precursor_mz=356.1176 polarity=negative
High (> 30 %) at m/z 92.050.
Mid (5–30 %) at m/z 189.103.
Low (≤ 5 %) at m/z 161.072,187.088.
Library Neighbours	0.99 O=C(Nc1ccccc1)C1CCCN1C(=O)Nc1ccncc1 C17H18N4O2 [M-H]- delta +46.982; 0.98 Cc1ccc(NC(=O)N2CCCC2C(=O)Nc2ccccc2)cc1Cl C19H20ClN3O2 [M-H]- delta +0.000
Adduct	[M-H]-
Formula	C19H20ClN3O2
Precursor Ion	C19H19ClN3O2-
Fragments	189.103 C11H13N2O-; 161.072 C9H9N2O-; 92.050 C6H6N-
Groups	amide, urea, benzene ring, pyrrolidine, aryl chloride
Smiles	Cc1c(Cl)cccc1NC(=O)N1CCCC1C(=O)Nc1ccccc1
Name	N1-(3-chloro-2-methylphenyl)-N2-phenylpyrrolidine-1,2-dicarboxamide
Instrument	Bruker timsTOF Pro 2
Collision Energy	60 eV
Ccs	206.3
